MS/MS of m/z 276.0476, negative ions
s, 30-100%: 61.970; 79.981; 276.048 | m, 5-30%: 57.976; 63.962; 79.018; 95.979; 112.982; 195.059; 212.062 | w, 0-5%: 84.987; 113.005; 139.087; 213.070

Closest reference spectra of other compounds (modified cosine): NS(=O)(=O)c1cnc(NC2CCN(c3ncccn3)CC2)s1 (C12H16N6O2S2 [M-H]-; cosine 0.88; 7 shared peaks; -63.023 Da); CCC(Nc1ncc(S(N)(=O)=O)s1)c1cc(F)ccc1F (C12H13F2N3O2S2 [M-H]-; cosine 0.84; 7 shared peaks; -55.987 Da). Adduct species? [M-H]-. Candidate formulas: C10H8FN7S (+1.0 ppm), C6H11ClF3N5O2 (-1.7 ppm), C9H15N3O3S2 (-2.2 ppm), C7H6F3N7O2 (+4.9 ppm); 25 CHNOPSFCl formulas within 5 ppm. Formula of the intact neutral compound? C9H15N3O3S2. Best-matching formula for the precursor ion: C9H14N3O3S2-. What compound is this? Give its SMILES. NS(=O)(=O)c1cnc(NC2CCCC(O)C2)s1. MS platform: Orbitrap ID-X, MSn scans merged into one pseudo-MS2. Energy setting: NCE 20/30/40/60 merged.
